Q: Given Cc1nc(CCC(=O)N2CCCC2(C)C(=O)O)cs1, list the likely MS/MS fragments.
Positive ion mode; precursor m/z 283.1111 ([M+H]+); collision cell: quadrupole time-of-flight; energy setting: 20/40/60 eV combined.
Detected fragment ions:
**s [>30%]** 154.0325 [C7H8NOS+], 126.0376 [C6H8NS+], 112.0219 [C5H6NS+]
**m [5-30%]** 283.1118 [C13H19N2O3S+], 156.0293, 85.0109, 84.0810 [C5H10N+], 70.9953
**w [<5%]** 128.0341 [C5H6NO3+], 114.0175 [C4H4NO3+]
CCS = 160.9
